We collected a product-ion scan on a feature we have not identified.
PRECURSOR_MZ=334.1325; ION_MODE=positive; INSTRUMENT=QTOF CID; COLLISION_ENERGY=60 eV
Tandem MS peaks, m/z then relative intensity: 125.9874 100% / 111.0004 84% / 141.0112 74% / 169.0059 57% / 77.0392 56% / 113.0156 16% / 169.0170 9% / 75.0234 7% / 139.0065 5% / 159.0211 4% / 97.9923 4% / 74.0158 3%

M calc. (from [M+H]+): 334.1325 - 1.0073 = 333.1252 Da
Within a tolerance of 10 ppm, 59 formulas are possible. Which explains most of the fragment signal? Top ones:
C10H20ClN9S +0.4 ppm, 100%
C12H17F2N5O4 +1.1 ppm, 100%
C15H19N5O2S -2.2 ppm, 100%
C17H20ClN3O2 +2.5 ppm, 100%
C12H21Cl2N7 +5.0 ppm, 100%
Coverage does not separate C17H20ClN3O2 from C12H21Cl2N7; the formula is C17H20ClN3O2 (+2.5 ppm, RDBE 9).
So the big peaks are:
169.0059 C8H6ClO2+, loss of C9H15N3
141.0112 C7H6ClO+, loss of C10H15N3O
113.0156 C6H6Cl+, loss of C11H15N3O2
111.0004 C6H4Cl+, loss of C11H17N3O2
77.0392 C6H5+, loss of C11H16ClN3O2; phenyl
Rough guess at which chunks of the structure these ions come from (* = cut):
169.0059 *C(=O)c1ccc(Cl)c(OC)c1
141.0112 *c1ccc(Cl)c(OC)c1
113.0156 *c1ccc(Cl)c(*)c1
111.0004 *c1ccc(Cl)c(*)c1
Final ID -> c1(C(=O)N2CCC(Cc3ncc[nH]3)CC2)ccc(Cl)c(OC)c1 | C17H20ClN3O2
